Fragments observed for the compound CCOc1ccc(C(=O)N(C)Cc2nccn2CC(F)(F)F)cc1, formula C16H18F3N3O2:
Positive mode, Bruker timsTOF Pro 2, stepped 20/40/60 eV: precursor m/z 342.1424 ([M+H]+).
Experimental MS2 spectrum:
m/z|rel_int
93.035|14
121.030|76
149.060|100
163.048|8
342.144|17
